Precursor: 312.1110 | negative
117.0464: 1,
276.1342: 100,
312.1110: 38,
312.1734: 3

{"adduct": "[M+Cl]-", "formula": "C14H19N3O3", "fragments": "276.1342 C14H18N3O3-", "neutral_losses": "ClH (hydrogen chloride) to 276.1342", "smiles": "c12ccccc1n(CC(C)(CO)NC(=O)C(C)O)cn2", "instrument": "Orbitrap ID-X", "collision_energy": "NCE 15%"}
